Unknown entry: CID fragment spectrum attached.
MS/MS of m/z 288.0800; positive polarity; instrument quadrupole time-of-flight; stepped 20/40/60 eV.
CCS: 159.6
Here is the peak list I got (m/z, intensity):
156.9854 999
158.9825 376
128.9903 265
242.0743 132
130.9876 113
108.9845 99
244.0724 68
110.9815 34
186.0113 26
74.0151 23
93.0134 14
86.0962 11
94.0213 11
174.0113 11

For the [M+H]+ case the neutral comes to 288.0800 - 1.0073 = 287.0727 Da.
Taking C13H15ClFNO3 from the 39 candidates at 10 ppm (+1.0 ppm error, RDBE 6).
Assign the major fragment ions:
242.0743 C12H14ClFNO+, loss of formic acid (or H2O + CO) (CH2O2)
156.9854 C7H3ClFO+, loss of C6H13NO2
128.9903 C6H3ClF+, loss of C7H13NO3
108.9845 C6H2Cl+, loss of C7H14FNO3
Bond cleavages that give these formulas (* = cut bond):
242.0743 *C(CC(C)C)NC(=O)c1c(F)cccc1Cl
156.9854 *C(=O)c1c(F)cccc1Cl
128.9903 *c1c(F)cccc1Cl
108.9845 *c1cccc(Cl)c1*
Record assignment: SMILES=C(=O)(NC(CC(C)C)C(=O)O)c1c(F)cccc1Cl; formula=C13H15ClFNO3
